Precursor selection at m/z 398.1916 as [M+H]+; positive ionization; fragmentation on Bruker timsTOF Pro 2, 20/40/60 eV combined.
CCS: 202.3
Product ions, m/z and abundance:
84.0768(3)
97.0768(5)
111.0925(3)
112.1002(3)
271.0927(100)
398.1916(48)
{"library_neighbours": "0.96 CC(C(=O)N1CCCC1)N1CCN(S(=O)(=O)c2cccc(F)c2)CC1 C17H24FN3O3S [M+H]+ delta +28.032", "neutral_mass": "397.1835", "formula": "C19H28FN3O3S", "rdbe": "7", "groups": "amide; tertiary amine; sulfonamide; benzene ring; piperazine; aryl fluoride", "smiles": "C1(NC(=O)C(C)N2CCN(S(=O)(=O)c3cccc(F)c3)CC2)CCCCC1"}
